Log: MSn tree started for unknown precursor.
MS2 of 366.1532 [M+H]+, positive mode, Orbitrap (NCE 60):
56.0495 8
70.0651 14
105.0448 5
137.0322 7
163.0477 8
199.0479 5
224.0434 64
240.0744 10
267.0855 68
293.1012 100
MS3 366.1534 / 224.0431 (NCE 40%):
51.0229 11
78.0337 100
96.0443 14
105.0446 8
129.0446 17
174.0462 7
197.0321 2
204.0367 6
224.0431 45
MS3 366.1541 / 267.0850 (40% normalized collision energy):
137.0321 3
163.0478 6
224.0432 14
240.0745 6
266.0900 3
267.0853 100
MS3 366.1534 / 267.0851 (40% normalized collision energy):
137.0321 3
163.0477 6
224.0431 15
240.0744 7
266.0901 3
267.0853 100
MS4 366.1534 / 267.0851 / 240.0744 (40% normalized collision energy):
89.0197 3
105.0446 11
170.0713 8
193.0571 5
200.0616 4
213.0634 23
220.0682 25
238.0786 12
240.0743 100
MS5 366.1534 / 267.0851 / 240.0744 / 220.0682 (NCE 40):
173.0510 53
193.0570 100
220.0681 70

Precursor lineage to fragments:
C17H19F3N5O+, minus C7H14N2O gives C10H5F3N3+
C17H19F3N5O+, minus C5H9NO gives C12H10F3N4+, minus CHN gives C11H9F3N3+, minus FH gives C11H8F2N3+
Formula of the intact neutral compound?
C17H18F3N5O
What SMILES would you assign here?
FC(F)(F)c1cc(N2CCN(C3COC3)CC2)nc(-c2cccnc2)n1
